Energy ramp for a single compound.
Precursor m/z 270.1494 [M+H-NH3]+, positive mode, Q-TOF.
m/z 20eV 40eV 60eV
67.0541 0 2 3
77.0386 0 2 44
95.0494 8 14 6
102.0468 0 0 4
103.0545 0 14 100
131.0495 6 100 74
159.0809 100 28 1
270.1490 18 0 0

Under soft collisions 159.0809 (C11H11O+) leads; under hard collisions 103.0545 (C8H7+) leads.
formula	C17H22N2O2
smiles	NC(=O)C1CCCC1NC(=O)c1ccc(C2CCC2)cc1
